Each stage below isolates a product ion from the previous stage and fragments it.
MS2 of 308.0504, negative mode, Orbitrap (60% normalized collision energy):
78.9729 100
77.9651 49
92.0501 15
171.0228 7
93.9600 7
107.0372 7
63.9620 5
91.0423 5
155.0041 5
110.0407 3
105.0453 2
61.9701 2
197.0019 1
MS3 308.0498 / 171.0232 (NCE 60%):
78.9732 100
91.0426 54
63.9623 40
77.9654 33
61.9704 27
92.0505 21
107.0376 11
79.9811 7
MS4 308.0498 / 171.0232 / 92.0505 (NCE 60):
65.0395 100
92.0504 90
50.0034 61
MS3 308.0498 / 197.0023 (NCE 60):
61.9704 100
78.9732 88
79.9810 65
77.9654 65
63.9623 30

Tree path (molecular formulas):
C13H11FN3O3S-, minus C7H4FNO gives C6H7N2O2S-, minus HNO2S gives C6H6N-
C13H11FN3O3S-, minus C6H6FN gives C7H5N2O3S-
{"adduct": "[M-H]-", "formula": "C13H12FN3O3S", "smiles": "c1cc(S(N)(=O)=O)ccc1NC(=O)Nc1ccc(F)cc1"}
